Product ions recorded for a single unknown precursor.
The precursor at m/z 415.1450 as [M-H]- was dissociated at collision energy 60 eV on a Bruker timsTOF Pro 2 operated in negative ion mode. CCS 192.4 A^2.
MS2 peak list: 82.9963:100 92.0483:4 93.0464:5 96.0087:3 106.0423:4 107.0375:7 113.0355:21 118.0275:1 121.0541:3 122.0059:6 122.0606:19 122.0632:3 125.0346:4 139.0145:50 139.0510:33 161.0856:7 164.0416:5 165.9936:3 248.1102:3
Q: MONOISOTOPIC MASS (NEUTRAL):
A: 416.1518
Q: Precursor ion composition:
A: C20H23N4O4S-
Q: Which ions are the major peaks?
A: 139.0510 C6H7N2O2-, 139.0145 C5H3N2O3-, 122.0606 C7H8NO-, 113.0355 C4H5N2O2-, 82.9963 C4H3S-
Q: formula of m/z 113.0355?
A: C4H5N2O2-
Q: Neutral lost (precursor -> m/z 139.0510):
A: C14H16N2O2S
Q: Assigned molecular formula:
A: C20H24N4O4S
Q: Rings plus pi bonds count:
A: 11
Q: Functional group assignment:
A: amide; methoxy; aniline nitrogen; benzene ring; piperazine; thiophene
Q: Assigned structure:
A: COc1cccc(N2CCN(C(=O)CNC(=O)CNC(=O)c3cccs3)CC2)c1
